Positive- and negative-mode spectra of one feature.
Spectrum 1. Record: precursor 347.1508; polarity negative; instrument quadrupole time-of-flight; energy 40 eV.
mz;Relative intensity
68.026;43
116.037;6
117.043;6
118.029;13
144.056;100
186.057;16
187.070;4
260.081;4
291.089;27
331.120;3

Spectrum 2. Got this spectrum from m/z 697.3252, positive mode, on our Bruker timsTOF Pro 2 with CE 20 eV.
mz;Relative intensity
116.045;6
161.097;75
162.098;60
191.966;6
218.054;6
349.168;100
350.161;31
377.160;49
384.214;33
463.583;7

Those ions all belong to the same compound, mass 348.1581 from 347.1508 as [M-H]-; 348.1590 from 697.3252 as [2M+H]+.
Elemental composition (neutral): C20H20N4O2. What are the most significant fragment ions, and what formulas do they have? from the [2M+H]+ precursor, 349.168 C20H21N4O2+, 161.097 C11H13O+. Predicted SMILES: COc1ccc(C(NC(=O)c2cccc(-n3cncn3)c2)C2CC2)cc1.
